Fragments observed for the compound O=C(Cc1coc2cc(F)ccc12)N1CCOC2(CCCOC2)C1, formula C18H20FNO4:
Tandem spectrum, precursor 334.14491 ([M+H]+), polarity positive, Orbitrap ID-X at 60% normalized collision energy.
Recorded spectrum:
strong [30-100%]: [74.05968 [C3H8NO+] 79.05385 [C6H7+] 97.06439 [C6H9O+] 149.03931 [C9H6FO+]]
medium [5-30%]: [41.03843 [C3H5+] 43.01769 [C2H3O+] 55.01760 [C3H3O+] 56.04920 [C3H6N+] 67.05389 [C5H7+] 69.06950 [C5H9+] 96.08033 [C6H10N+] 114.09089 [C6H12NO+]]
weak [0-5%]: [55.05398 [C4H7+] 95.04872 [C6H7O+] 163.05501 189.03420 [C11H6FO2+]]
